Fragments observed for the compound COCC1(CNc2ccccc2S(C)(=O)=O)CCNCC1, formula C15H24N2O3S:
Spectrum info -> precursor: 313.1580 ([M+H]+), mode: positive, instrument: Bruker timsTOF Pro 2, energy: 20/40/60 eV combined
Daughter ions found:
- +++ (> 30 %): 142.124
- ++ (5–30 %): 110.097 184.044 313.159
- + (≤ 5 %): 82.066 281.133
